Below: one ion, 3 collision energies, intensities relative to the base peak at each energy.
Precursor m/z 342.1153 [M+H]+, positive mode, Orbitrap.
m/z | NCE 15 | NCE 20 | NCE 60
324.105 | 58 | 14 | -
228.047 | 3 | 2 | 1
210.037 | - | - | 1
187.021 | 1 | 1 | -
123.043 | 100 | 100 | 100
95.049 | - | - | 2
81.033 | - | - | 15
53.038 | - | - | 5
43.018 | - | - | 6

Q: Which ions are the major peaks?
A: 324.105 C19H18NO2S+; 123.043 C7H7O2+; 81.033 C5H5O+
Q: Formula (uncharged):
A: C19H19NO3S
Q: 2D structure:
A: O=C(NCC(O)c1ccc(-c2ccsc2)cc1)c1cc(C)oc1C
